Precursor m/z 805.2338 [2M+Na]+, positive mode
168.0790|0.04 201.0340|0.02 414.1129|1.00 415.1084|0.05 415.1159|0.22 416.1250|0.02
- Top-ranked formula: C20H19F2NO5
- What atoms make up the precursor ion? C40H38F4N2NaO10+
- Compound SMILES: COc1cc(C(=O)N2C(C(=O)O)CCC2c2ccccc2)ccc1OC(F)F
- Instrument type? Bruker timsTOF Pro 2
- Energy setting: 40 eV
- CCS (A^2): 272.4
